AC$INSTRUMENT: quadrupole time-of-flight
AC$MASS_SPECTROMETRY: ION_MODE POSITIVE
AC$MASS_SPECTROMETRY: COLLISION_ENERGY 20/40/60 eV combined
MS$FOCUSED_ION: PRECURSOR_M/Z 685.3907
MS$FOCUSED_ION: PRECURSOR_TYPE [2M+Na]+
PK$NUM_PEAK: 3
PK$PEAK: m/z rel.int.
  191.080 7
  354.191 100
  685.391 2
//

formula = C17H25N5O2
smiles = CC(C)(C)n1cc(C#N)cc1NC(=O)NCC1(C(N)=O)CCCC1
